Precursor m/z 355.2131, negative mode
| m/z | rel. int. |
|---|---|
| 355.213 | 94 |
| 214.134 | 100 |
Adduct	[M-H]-
Neutral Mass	356.2212
Formula	C20H28N4O2
Smiles	n1c(C2CCCN(C(=O)CCCC(=O)NCC)C2)[nH]c2cc(C)ccc12
Instrument	Orbitrap ID-X
Collision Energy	NCE 20
